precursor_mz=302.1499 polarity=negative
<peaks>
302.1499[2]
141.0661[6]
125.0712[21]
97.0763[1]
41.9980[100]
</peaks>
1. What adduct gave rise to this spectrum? [M-H]-
2. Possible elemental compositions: C12H25F3NO2P (-1.1 ppm), C13H25ClF3NO (-1.7 ppm), C16H21N3O3 (-3.7 ppm), C8H23ClFN7O2 (-4.6 ppm); 11 CHNOPSFCl formulas within 5 ppm
3. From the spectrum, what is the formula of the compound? C16H21N3O3
4. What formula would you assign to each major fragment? 41.9980 CNO-
5. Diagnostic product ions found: 41.9980 = cyanate
6. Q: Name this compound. N-[4-(4-ethoxy-3-methylphenyl)-1,2,5-oxadiazol-3-yl]pentanamide
7. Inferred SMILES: CCCCC(=O)Nc1nonc1-c1ccc(OCC)c(C)c1
8. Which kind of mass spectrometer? Orbitrap ID-X
9. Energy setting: 30% (normalized)
